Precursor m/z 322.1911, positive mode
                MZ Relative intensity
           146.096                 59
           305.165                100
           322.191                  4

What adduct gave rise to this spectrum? [M+H]+. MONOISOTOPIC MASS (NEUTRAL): 321.1841. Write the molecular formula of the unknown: C20H23N3O. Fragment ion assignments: 305.165 C20H21N2O+; 146.096 C10H12N+. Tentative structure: NC1c2ccccc2CC1NC(=O)C1(c2cccnc2)CCCC1. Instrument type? Orbitrap ID-X. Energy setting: 15% (normalized).
